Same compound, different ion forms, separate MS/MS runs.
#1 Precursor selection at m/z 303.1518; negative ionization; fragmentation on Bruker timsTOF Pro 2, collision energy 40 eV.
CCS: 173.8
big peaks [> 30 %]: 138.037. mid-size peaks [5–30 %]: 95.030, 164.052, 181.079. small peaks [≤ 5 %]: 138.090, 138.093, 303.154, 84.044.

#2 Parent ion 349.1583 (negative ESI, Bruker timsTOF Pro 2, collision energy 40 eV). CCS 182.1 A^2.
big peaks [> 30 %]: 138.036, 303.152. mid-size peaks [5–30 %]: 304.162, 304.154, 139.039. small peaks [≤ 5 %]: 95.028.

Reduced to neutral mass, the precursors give 304.1591 from 303.1518 as [M-H]-, 304.1601 from 349.1583 as [M+HCOO]-.
- Which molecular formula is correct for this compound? C17H21FN2O2
- Formula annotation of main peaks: from the [M+HCOO]- precursor, 303.152 C17H20FN2O2-, 138.036 C7H5FNO-
- Assigned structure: CC1(C(=O)NCCNC(=O)c2ccc(F)cc2)CC=CCC1
